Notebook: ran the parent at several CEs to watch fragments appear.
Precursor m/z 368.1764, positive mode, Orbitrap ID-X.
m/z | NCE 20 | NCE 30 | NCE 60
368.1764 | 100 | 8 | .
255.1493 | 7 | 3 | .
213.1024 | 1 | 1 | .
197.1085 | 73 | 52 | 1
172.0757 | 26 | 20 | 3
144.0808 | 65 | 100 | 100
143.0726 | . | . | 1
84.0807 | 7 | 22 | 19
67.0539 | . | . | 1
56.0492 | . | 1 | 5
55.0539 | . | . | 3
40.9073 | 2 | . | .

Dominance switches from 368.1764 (C21H23FN3O2+) to 144.0808 (C10H10N+) across the collision energy range.
So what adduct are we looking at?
[M+H]+
Peak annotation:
197.1085 C10H14FN2O+; 172.0757 C11H10NO+; 144.0808 C10H10N+; 84.0807 C5H10N+
Determine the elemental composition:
C21H22FN3O2
Structure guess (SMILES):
Cn1cc(CC(=O)N2CCC(COc3ccc(F)cn3)C2)c2ccccc21
